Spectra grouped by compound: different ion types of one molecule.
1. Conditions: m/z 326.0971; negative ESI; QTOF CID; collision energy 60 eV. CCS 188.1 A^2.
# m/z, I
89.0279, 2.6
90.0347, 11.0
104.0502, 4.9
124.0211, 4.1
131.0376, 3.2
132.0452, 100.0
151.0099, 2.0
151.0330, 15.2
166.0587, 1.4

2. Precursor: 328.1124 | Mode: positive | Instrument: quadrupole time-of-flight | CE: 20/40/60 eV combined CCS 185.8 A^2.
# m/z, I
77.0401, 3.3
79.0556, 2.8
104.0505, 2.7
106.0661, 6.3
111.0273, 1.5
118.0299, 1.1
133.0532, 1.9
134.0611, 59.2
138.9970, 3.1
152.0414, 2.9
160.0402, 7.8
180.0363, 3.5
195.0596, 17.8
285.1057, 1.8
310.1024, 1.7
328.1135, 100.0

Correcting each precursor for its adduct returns 327.1044 from 326.0971 as [M-H]-, 327.1051 from 328.1124 as [M+H]+.
- What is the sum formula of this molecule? C17H17N3O2S
- Top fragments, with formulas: from the [M+H]+ precursor, 195.0596 C9H11N2OS+, 180.0363 C8H8N2OS+, 160.0402 C9H6NO2+, 134.0611 C8H8NO+, 106.0661 C7H8N+
- Annotated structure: Cc1ccc2oc(C(=O)Nc3nc4c(s3)CCC4(C)C)cc2n1
